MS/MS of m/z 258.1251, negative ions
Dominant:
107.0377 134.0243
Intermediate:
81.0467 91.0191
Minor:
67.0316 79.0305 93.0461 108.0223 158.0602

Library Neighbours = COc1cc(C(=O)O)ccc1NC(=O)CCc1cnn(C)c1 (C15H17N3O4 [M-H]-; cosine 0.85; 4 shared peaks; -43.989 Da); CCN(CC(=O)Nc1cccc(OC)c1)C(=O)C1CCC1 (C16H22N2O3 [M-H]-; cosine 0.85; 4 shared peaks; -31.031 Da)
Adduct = [M-H]-
Formula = C14H17N3O2
Smiles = CCOc1cccc(NC(=O)Cn2cc(C)cn2)c1
Instrument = Bruker timsTOF Pro 2
Collision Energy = 60 eV
Ccs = 168.2
